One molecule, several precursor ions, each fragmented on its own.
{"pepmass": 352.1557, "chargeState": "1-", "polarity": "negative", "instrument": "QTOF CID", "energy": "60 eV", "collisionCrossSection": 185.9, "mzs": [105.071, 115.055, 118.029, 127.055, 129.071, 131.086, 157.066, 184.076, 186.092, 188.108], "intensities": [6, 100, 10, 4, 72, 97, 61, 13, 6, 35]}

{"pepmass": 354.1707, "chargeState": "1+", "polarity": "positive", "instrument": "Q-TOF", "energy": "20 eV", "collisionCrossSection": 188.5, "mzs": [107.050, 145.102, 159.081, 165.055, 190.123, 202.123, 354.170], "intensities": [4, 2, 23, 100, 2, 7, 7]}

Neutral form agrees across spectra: 353.1630 from 352.1557 as [M-H]-; 353.1634 from 354.1707 as [M+H]+.
Based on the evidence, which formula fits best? C21H23NO4. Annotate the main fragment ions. from the [M-H]- precursor, 188.108 C12H14NO-; 157.066 C11H9O-; 131.086 C10H11-; 129.071 C10H9-; 115.055 C9H7-. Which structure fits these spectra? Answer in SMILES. Cc1ccccc1C1CC1C(=O)N(C)Cc1ccc(OCC(=O)O)cc1. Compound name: rac-2-[4-({N-methyl-1-[(1R,2R)-2-(2-methylphenyl)cyclopropyl]formamido}methyl)phenoxy]acetic acid.
